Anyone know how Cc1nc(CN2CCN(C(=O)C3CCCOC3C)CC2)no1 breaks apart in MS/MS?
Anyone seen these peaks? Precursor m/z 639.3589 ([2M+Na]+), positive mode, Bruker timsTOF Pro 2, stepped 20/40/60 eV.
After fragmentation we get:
- above 30% of base peak: 225.160	331.174
- 5-30%: 99.092	127.087	639.362
- below 5%: 99.081
